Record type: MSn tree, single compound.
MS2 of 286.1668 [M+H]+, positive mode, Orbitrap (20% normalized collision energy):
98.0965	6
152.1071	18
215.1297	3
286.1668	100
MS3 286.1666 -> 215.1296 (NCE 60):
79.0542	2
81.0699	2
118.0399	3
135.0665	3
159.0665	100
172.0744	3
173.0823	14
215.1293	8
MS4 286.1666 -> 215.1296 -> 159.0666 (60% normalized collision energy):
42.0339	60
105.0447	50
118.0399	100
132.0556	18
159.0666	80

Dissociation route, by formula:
C15H20N5O+ -(C3H5NO)-> C12H15N4+ -(C4H8)-> C8H7N4+
FORMULA: C15H19N5O
SMILES: C=CC(=O)N1CC(Nc2ncnc3[nH]ccc23)CCC1C
